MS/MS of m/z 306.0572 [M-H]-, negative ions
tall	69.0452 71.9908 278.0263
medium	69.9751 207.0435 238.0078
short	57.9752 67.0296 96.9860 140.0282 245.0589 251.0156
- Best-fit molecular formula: C13H14ClN5S
- For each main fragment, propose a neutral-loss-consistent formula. 278.0263 C11H9ClN5S-; 251.0156 C10H8ClN4S-; 238.0078 C9H7ClN4S-; 207.0435 C9H8ClN4-; 140.0282 C5H6N3S-; 71.9908 C2H2NS-; 69.9751 C2NS-
- SMILES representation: CCn1c(CNc2ccc(Cl)cc2)nnc1SCC#N
- Instrument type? Orbitrap ID-X
- Collision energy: 30% (normalized)
